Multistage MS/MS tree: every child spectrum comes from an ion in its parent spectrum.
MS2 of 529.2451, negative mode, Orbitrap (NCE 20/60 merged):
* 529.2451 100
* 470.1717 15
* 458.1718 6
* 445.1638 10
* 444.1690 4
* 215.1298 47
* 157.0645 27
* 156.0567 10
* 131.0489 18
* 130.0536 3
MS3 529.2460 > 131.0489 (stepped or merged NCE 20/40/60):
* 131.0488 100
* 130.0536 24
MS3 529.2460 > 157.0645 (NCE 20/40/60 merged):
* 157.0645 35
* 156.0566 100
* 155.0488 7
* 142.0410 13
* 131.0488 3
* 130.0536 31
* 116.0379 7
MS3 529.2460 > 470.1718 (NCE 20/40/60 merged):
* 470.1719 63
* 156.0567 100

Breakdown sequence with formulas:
C31H29N8O- -(C3H9N)-> C28H20N7O-
adduct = [M-H]-
formula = C31H30N8O
smiles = Cc1cccc(C)c1-n1c(=O)c2cnc(Nc3ccc(N4CCN(C)CC4)cc3)nc2n2c3ccccc3nc12
name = Lck Inhibitor
